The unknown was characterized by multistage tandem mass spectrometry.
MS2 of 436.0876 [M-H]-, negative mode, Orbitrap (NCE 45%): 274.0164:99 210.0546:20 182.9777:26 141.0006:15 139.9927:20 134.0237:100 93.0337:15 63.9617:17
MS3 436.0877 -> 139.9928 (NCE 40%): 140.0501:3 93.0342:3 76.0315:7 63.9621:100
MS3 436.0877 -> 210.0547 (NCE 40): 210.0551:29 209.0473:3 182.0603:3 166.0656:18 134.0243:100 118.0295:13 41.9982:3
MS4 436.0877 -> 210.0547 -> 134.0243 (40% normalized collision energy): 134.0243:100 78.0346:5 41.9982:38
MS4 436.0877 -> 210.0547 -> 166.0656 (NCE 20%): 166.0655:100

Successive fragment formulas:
C20H22NO6S2- -(C14H18NO4S)-> C6H4O2S-
C20H22NO6S2- -(C7H14O4S2)-> C13H8NO2- -(C6H4)-> C7H4NO2-
C20H22NO6S2- -(C7H14O4S2)-> C13H8NO2- -(CO2)-> C12H8N-
Neutral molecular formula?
C20H23NO6S2
2D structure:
CC(C)Oc1ccccc1NC(=O)c1ccc(S(=O)(=O)C2CCS(=O)(=O)C2)cc1
